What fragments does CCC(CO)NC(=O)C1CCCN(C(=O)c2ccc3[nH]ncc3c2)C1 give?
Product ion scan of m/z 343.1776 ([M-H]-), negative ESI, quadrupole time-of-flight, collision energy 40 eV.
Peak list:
big peaks (> 30 %)	117.0462,160.0513,170.1185,172.0513
mid-size peaks (5–30 %)	114.0562,142.0402,168.1032,186.0668,228.1154,271.1242,343.1814
small peaks (≤ 5 %)	98.0612,112.0409,116.0386,152.1078,197.1309,226.1007
CCS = 177.8
